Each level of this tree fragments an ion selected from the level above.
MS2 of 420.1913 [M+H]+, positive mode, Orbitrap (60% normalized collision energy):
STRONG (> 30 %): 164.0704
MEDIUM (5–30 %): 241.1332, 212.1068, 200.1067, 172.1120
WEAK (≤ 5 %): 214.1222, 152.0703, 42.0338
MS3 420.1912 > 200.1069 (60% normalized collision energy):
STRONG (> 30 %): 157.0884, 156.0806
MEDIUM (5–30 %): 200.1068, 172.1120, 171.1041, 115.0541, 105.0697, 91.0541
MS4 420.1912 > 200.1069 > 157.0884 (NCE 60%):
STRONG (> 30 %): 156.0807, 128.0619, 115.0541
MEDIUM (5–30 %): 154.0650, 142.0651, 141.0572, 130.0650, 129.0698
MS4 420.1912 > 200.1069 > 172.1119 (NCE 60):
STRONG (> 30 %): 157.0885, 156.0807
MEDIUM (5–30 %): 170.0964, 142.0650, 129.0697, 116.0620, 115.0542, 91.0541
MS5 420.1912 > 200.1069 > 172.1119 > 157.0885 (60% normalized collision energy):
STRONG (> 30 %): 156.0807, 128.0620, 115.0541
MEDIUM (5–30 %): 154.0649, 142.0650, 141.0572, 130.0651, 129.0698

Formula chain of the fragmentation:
C24H26N3O4+ -(C11H12N2O3)-> C13H14NO+ -(C2H3O)-> C11H11N+
C24H26N3O4+ -(C11H12N2O3)-> C13H14NO+ -(CO)-> C12H14N+ -(CH3)-> C11H11N+
1. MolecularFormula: C24H25N3O4
2. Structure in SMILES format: Cc1cc(C)c2[nH]c3c(c(=O)c2c1)CN(CC(=O)Nc1ccc2c(c1)OCCO2)CC3
